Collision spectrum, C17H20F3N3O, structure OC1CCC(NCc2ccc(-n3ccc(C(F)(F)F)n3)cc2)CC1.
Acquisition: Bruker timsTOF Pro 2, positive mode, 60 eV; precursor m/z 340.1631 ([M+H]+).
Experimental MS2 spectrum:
# >30%
128.0629, 178.0475, 225.0642
# 5-30%
89.0397, 90.0474, 103.0551, 109.0454, 116.0507, 128.0501, 130.0656, 151.0360, 155.0612, 158.0404, 177.0515, 182.0341, 205.0577
Ion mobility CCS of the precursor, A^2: 190.6
